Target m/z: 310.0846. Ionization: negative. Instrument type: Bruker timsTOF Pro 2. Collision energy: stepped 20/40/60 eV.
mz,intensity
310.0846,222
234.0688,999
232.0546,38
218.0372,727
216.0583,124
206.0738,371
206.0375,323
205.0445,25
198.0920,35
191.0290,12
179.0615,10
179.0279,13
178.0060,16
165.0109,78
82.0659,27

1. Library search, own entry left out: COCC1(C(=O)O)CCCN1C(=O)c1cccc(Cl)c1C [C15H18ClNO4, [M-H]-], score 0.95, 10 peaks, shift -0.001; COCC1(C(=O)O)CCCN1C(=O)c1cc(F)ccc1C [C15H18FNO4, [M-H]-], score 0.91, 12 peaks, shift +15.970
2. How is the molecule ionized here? [M-H]-
3. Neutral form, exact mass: 311.0924
4. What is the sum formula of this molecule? C15H18ClNO4
5. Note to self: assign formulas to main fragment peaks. 234.0688 C13H13ClNO-; 218.0372 C12H9ClNO-; 216.0583 C13H11ClN-; 206.0738 C12H13ClN-; 206.0375 C11H9ClNO-
6. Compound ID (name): 1-(5-chloro-2-methylbenzoyl)-2-(methoxymethyl)pyrrolidine-2-carboxylic acid
7. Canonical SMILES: O(C)CC1(C(=O)O)CCCN1C(=O)c1cc(Cl)ccc1C
